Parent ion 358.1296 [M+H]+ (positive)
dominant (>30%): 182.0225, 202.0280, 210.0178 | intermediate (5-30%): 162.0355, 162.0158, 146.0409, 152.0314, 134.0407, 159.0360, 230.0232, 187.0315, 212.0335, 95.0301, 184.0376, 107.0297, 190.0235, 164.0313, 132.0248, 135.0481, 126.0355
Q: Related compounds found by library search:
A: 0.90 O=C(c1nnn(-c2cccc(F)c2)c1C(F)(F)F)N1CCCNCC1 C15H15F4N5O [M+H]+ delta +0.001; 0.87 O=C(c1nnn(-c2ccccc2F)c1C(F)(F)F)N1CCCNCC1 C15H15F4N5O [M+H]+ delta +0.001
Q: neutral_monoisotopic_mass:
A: 357.1213
Q: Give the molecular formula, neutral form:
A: C15H15F4N5O
Q: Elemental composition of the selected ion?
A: C15H16F4N5O+
Q: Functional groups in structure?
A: amide; secondary amine; benzene ring; piperazine; trifluoromethyl; aryl fluoride
Q: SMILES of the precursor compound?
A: CC1CN(C(=O)c2nnn(-c3cccc(F)c3)c2C(F)(F)F)CCN1
Q: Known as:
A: 1-[1-(3-fluorophenyl)-5-(trifluoromethyl)-1H-1,2,3-triazole-4-carbonyl]-3-methylpiperazine
Q: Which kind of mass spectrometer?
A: Bruker timsTOF Pro 2
Q: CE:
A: 60 eV
Q: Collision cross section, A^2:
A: 183.5
